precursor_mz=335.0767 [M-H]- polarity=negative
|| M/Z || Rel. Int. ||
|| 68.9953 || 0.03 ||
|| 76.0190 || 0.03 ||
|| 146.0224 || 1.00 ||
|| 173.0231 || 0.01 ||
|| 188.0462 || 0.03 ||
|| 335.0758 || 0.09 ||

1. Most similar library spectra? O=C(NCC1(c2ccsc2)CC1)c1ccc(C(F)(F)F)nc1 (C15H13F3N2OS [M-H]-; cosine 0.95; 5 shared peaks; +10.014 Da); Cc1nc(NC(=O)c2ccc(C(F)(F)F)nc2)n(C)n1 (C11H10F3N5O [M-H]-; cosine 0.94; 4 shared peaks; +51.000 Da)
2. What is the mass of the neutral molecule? 336.0834
3. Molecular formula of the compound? C15H11F3N4O2
4. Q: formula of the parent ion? C15H10F3N4O2-
5. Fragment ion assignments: 188.0462 C9H6N3O2-, 146.0224 C6H3F3N-
6. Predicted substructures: amide; pyridine; furan; pyrazole; trifluoromethyl
7. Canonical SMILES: Cn1nc(-c2ccco2)cc1NC(=O)c1ccc(C(F)(F)F)nc1
8. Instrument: Bruker timsTOF Pro 2
9. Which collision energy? 40 eV
10. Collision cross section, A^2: 174.7
